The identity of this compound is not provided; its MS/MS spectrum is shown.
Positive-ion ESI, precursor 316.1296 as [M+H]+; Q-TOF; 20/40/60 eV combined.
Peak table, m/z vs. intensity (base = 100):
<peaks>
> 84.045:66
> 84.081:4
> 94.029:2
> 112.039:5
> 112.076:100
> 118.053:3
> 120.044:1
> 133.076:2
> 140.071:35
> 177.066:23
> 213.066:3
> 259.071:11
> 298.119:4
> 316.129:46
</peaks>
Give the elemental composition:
C16H17N3O4
Groups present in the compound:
amide, lactam, imide, benzene ring
Give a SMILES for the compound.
CCN1CC(C(=O)Nc2cccc3c2C(=O)N(C)C3=O)CC1=O
